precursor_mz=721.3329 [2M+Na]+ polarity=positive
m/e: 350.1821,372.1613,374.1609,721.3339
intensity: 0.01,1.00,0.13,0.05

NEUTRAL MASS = 349.1712
FORMULA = C19H27NO3S
RDBE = 7
INSTRUMENT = Bruker timsTOF Pro 2
COLLISION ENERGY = 20 eV
CCS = 265.7
